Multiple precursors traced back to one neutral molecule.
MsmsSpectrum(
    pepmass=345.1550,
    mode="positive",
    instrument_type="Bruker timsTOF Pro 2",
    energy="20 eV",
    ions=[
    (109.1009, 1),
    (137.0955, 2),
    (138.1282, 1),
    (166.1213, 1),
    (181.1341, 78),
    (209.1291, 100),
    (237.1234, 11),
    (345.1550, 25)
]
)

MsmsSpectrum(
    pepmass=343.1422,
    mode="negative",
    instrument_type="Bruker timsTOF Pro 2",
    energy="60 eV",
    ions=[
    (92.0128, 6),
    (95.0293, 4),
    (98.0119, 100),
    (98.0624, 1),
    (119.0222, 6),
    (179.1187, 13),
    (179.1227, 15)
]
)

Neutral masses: 344.1477 from 345.1550 as [M+H]+, 344.1495 from 343.1422 as [M-H]-.
formula: C17H20N4O4
fragments: from the [M+H]+ precursor, 209.1291 C11H17N2O2+, 181.1341 C10H17N2O+
smiles: C1(=O)N(Cc2nc(-c3ccoc3)no2)C(=O)NC12CCCCCCC2
